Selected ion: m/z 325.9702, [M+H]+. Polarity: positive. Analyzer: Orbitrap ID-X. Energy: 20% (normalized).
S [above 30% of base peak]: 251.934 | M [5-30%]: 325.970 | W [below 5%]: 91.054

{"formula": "C9H12INO2S", "rdbe": "4", "smiles": "CCOC(=O)C(C)(C)c1csc(I)n1"}
